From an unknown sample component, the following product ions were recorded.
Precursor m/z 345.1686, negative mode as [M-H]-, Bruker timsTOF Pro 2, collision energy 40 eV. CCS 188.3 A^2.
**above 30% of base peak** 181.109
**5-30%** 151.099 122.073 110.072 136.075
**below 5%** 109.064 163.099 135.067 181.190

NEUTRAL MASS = 346.1753
FORMULA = C16H22N6O3
RDBE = 9
SMILES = CCc1n[nH]c(C2CN(C(=O)CCc3nc(C4CC4)no3)CCO2)n1
